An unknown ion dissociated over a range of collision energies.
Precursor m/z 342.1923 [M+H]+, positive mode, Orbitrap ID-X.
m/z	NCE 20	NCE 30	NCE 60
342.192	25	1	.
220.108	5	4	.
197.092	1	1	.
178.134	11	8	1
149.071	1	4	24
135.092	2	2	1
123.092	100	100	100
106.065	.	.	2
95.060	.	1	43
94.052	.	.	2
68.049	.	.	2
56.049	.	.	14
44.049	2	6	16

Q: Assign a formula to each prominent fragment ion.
178.134 C10H16N3+; 149.071 C8H9N2O+; 123.092 C7H11N2+; 95.060 C5H7N2+; 56.049 C3H6N+; 44.049 C2H6N+
Q: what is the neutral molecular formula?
C18H23N5O2
Predicted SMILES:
C(=O)(Nc1ccc(C(N)=O)cc1)C(C)N1CCc2c(ncn2CC)C1
